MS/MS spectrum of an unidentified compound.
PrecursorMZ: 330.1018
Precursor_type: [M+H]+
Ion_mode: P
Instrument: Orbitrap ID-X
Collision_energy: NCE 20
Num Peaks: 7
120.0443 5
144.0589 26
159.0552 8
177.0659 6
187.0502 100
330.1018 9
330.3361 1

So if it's [M+H]+, the molecule itself is 330.1018 - 1.0073 = 329.0945 Da.
Formula: C15H15N5O2S, -0.4 ppm, RDBE 11 (one of 31 candidates at 5 ppm).
Here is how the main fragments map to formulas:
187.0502 C10H7N2O2+, loss of C5H9N3S
159.0552 C9H7N2O+, loss of C6H9N3OS
144.0589 C5H10N3S+, loss of C10H6N2O2
Structure: c1ccc2c(=O)n(CC(=O)Nc3nnc(CCC)s3)cnc2c1 (C15H15N5O2S).
